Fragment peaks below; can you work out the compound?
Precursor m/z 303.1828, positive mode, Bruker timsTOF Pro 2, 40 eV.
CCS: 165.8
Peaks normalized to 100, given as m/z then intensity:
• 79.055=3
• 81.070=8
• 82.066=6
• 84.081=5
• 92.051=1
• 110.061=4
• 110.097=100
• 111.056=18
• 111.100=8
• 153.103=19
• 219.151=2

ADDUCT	[M+H]+
PRECURSOR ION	C16H23N4O2+
FORMULA	C16H22N4O2
RDBE	8
SMILES	Cc1cccc(OC2CCN(C(C)c3nnc(C)o3)CC2)n1
NAME	2-methyl-6-({1-[1-(5-methyl-1,3,4-oxadiazol-2-yl)ethyl]piperidin-4-yl}oxy)pyridine
